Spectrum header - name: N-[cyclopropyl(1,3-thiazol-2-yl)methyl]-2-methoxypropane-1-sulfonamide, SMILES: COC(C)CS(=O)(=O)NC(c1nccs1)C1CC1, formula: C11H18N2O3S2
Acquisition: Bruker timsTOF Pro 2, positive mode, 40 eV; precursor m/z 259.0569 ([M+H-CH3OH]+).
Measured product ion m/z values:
strong (>30%): 123.013 [C6H5NS+] 138.037 [C7H8NS+] 136.022 [C7H6NS+] 138.041
medium (5-30%): 98.008 105.057 67.056 93.060 133.050 115.053 98.004
CCS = 151.8
